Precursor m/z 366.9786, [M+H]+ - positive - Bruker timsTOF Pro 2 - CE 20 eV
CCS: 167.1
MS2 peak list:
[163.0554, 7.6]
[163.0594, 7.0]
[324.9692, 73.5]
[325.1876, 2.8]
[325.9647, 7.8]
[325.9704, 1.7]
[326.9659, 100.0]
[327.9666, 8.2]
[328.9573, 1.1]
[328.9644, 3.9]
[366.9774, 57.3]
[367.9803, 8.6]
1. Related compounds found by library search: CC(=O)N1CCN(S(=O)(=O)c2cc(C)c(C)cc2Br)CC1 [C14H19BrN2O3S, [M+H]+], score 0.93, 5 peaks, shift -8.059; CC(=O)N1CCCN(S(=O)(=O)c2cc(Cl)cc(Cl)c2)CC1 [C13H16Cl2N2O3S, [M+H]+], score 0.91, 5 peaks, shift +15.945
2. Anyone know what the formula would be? C11H15BrN2O3S2
3. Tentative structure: CC(=O)N1CCCN(S(=O)(=O)c2ccc(Br)s2)CC1
4. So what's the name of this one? 1-{4-[(5-bromothiophen-2-yl)sulfonyl]-1,4-diazepan-1-yl}ethan-1-one
